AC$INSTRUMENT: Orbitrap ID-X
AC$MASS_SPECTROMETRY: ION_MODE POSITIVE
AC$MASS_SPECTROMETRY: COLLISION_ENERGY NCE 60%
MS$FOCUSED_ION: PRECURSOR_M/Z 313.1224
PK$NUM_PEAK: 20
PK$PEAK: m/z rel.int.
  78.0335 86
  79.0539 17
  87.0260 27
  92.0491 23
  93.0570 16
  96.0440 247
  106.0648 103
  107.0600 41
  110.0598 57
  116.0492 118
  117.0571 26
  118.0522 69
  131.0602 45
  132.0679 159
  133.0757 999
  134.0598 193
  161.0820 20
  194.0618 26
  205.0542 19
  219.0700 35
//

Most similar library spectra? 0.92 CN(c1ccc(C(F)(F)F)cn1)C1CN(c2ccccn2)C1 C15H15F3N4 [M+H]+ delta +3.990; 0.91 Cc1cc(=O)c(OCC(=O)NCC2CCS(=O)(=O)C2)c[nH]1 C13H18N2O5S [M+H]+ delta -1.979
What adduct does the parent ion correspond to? [M+H]+
Which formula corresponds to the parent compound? C15H16N6S
Annotate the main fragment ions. 133.0757 C8H9N2+; 132.0679 C8H8N2+; 116.0492 C8H6N+
Propose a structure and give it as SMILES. C1C(N(C)c2nc(SC)ncc2C#N)CN1c1ccccn1
